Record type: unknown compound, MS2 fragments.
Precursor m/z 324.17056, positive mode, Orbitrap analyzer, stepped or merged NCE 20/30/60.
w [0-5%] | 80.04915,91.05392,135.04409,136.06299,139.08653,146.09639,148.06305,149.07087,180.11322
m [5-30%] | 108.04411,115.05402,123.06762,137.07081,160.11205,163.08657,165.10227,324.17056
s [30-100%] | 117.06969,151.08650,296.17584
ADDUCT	[M+H]+
NEUTRAL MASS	323.1634
NEUTRAL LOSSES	CO (carbon monoxide) to 296.17584
FORMULA	C19H21N3O2
GROUPS	lactam; methoxy; tertiary amine; benzene ring; pyridine; piperazine
NAME	4-(2,3-Dihydro-1H-inden-2-yl)-1-(2-methoxypyridin-4-yl)piperazin-2-one
SMILES	COc1cc(N2CCN(C3Cc4ccccc4C3)CC2=O)ccn1
